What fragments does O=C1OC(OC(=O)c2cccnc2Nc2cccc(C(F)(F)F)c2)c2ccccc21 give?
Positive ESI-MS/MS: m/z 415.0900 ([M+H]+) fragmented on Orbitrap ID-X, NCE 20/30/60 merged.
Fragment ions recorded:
- (77.0384,2)
- (95.0488,7)
- (105.0332,19)
- (133.0281,100)
- (265.0578,2)
- (415.0902,4)
